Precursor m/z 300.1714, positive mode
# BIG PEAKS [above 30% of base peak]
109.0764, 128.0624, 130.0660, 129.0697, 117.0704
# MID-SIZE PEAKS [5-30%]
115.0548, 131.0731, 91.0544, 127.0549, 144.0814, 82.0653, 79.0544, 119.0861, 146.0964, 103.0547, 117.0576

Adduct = [M+H]+
Neutral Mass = 299.1634
Candidate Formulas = C17H21N3O2 (+2.5 ppm), C15H26NO3P (-3.0 ppm), C10H26FN5S2 (+9.2 ppm); 22 CHNOPSFCl formulas within 10 ppm
Formula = C17H21N3O2
Fragments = 130.0660 C9H8N+, 129.0697 C10H9+, 128.0624 C10H8+, 117.0704 C9H9+, 109.0764 C6H9N2+
Rdbe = 9
Groups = amide; alcohol; benzene ring; pyrazole
Smiles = Cc1cc(C)n(CC(=O)N2CCc3ccccc3C2CO)n1
Name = 2-(3,5-dimethyl-1H-pyrazol-1-yl)-1-[1-(hydroxymethyl)-1,2,3,4-tetrahydroisoquinolin-2-yl]ethan-1-one
Instrument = Bruker timsTOF Pro 2
Collision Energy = 60 eV
Ccs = 173.1
